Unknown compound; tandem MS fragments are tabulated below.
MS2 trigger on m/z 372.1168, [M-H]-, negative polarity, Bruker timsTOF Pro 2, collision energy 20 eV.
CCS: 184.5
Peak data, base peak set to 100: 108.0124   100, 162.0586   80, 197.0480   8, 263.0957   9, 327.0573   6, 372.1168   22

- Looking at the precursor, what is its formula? C16H23ClN3O3S-
- Assign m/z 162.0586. C6H12NO2S-
- Anyone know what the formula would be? C16H24ClN3O3S
- Give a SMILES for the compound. c1c(Cl)cccc1CCNC(=O)N1CCCC(S(=O)(=O)N(C)C)C1
